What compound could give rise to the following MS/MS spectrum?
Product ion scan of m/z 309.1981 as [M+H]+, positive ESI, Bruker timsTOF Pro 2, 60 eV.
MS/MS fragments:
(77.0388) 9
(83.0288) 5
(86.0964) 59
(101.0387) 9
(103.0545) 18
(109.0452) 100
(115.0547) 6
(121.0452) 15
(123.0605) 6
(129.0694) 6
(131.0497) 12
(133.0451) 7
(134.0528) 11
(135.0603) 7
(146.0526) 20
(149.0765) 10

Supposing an [M+H]+ ion, M works out to 309.1981 - 1.0073 = 308.1908 Da.
Considering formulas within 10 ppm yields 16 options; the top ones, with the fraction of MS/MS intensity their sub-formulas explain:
C17H25FN2O2 +2.7 ppm, 100%
C17H28N2OS -4.6 ppm, 39%
C20H24N2O +6.4 ppm, 39%
C12H23F3N6 -9.1 ppm, 34%
m/z 109.0452 cannot arise from C20H24N2O, but from C17H25FN2O2 it is readily C7H6F+.
The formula C17H25FN2O2 best accounts for the observed fragments, at +2.7 ppm and RDBE 6.
So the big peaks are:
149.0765 C10H10F+, loss of C7H16N2O2
146.0526 C10H7F+, loss of C7H19N2O2
134.0528 C9H7F+, loss of C8H19N2O2
131.0497 C9H7O+, loss of C8H19FN2O
121.0452 C8H6F+, loss of C9H20N2O2
109.0452 C7H6F+, loss of C10H20N2O2; fluorobenzyl
103.0545 C8H7+, loss of C9H19FN2O2
101.0387 C8H5+, loss of C9H21FN2O2
86.0964 C5H12N+, loss of C12H14FNO2
Cleavage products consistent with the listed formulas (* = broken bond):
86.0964 *CN(CC)CC
The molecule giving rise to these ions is CCN(CC)CC(=O)NC1(c2cccc(F)c2)CCOCC1 (C17H25FN2O2).
